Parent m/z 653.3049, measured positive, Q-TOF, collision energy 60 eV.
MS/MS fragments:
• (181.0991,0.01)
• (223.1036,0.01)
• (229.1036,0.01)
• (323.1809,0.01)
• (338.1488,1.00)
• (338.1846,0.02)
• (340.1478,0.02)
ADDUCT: [2M+Na]+
FORMULA: C17H21N3O3
SMILES: c1(-c2ccccc2C)cc(NC(=O)C2CCCO2)n(CCO)n1
NAME: N-[1-(2-hydroxyethyl)-3-(2-methylphenyl)-1H-pyrazol-5-yl]oxolane-2-carboxamide
